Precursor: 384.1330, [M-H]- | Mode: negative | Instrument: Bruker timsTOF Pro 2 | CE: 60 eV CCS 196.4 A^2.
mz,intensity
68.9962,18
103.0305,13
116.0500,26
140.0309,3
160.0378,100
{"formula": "C21H18F3N3O", "smiles": "Cc1ccc(C(NC(=O)c2ccc(C(F)(F)F)nc2C)c2ccccn2)cc1", "name": "2-methyl-N-[(4-methylphenyl)(pyridin-2-yl)methyl]-6-(trifluoromethyl)pyridine-3-carboxamide"}
